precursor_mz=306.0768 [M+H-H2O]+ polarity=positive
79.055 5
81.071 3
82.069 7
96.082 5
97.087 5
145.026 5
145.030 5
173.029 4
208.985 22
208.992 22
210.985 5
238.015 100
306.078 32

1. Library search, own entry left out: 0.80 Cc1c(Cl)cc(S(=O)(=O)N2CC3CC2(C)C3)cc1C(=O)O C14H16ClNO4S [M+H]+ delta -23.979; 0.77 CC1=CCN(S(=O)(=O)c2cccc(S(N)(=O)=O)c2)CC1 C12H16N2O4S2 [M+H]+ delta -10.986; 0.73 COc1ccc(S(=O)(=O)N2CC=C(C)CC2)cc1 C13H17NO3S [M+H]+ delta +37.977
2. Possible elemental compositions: C13H16F3NO3S (-0.7 ppm), C14H9F4N5 (+2.1 ppm), C11H11ClFN9 (-2.8 ppm), C9H18N5O4PS (-5.0 ppm), C13H19F2NO2S2 (-7.5 ppm); 69 CHNOPSFCl formulas within 10 ppm
3. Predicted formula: C13H16F3NO3S
4. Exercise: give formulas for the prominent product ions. 238.015 C8H7F3NO2S+, 145.026 C7H4F3+, 97.087 C6H11N+, 96.082 C6H10N+, 81.071 C6H9+
5. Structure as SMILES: O=S(=O)(NCCC1CCCO1)c1ccc(C(F)(F)F)cc1
6. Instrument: Bruker timsTOF Pro 2
7. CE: 20 eV
8. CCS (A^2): 160.8
